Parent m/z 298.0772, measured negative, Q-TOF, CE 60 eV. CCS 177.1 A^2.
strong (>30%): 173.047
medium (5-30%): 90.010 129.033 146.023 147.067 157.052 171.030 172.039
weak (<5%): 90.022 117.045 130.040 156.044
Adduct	[M-H]-
Formula	C14H13N5OS
Smiles	N#Cc1c(C2CC2)n[nH]c1NC(=O)c1csc(C2CC2)n1
